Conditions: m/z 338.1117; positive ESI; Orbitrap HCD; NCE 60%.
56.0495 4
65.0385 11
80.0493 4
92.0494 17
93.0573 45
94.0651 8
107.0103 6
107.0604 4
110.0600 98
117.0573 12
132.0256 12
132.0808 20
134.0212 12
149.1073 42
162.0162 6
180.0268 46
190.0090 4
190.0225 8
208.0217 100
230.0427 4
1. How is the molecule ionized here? [M+H]+
2. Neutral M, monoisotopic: 337.1038
3. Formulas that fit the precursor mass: C10H20Cl2F3N5 (-1.1 ppm), C16H14F3N3O2 (+1.8 ppm), C12H16N7O3P (-2.4 ppm), C8H21F2N5O3S2 (-2.9 ppm), C11H15ClF3N7 (+4.4 ppm); 36 CHNOPSFCl formulas within 5 ppm
4. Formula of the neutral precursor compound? C16H14F3N3O2
5. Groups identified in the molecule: amide, pyridine, trifluoromethyl
6. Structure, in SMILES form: O=C(c1cc(C(F)(F)F)c[nH]c1=O)N(Cc1ccccn1)C1CC1
